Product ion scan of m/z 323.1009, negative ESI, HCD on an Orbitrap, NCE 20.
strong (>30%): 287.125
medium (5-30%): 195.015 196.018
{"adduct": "[M+Cl]-", "neutral_mass": "288.1310", "candidate_formulas": "C14H25O2PS (+0.7 ppm), C10H22F2N2O3S (-1.5 ppm), C11H15F3N6 (+1.6 ppm), C8H16F4N6O (-2.3 ppm), C13H21FN2O2S (+2.5 ppm); 15 CHNOPSFCl formulas within 5 ppm", "formula": "C11H15F3N6", "fragments": "287.125 C11H14F3N6-", "smiles": "n12nc(NCCN(C)CC)ccc1nnc2C(F)(F)F"}
